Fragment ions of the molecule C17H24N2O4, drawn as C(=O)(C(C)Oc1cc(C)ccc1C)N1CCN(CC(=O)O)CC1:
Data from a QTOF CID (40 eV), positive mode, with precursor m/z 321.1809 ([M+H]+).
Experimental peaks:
77.0392 6
79.0547 9
84.0689 16
99.0929 34
101.0472 6
103.0549 10
105.0707 100
112.1001 22
114.0555 5
121.0660 13
121.1018 30
142.0744 9
143.0821 10
145.0983 30
149.0974 66
171.1141 25
Collision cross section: 175.3
